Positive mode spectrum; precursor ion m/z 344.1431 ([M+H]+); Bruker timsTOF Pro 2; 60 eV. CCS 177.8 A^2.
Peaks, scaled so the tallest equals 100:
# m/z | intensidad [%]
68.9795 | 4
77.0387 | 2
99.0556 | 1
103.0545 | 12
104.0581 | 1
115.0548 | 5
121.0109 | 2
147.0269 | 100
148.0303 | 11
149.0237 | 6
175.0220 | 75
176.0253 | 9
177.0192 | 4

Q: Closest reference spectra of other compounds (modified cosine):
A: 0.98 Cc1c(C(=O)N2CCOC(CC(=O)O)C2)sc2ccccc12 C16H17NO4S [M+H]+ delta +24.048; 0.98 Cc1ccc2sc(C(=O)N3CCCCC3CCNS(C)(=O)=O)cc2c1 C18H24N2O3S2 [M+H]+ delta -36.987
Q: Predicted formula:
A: C18H21N3O2S
Q: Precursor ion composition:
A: C18H22N3O2S+
Q: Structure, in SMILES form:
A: Cc1c(C(=O)N2CCCC(N3CCNC3=O)C2)sc2ccccc12
